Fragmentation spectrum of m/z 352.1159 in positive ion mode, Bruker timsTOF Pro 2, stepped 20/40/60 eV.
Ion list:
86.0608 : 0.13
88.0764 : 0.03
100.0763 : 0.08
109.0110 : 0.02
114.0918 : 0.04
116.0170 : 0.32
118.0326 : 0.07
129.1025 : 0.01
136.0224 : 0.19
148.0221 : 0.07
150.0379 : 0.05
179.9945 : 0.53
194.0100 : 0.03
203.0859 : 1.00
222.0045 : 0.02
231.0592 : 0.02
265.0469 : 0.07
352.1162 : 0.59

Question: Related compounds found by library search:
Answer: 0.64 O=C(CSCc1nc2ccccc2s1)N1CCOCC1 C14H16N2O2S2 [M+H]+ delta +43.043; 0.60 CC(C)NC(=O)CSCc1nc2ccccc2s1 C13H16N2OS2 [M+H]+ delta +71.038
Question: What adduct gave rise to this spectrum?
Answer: [M+H]+
Question: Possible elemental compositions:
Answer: C8H14F5N7O3 (+2.3 ppm), C16H21N3O2S2 (+3.1 ppm), C13H23ClN3O4P (-8.1 ppm); 89 CHNOPSFCl formulas within 10 ppm
Question: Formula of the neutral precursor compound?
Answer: C16H21N3O2S2
Question: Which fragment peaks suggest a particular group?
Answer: 100.0763 = methylene-morpholinium
Question: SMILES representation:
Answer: O=C(CSCc1nc2ccccc2s1)NCCN1CCOCC1
Question: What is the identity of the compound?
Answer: 2-{[(1,3-benzothiazol-2-yl)methyl]sulfanyl}-N-[2-(morpholin-4-yl)ethyl]acetamide
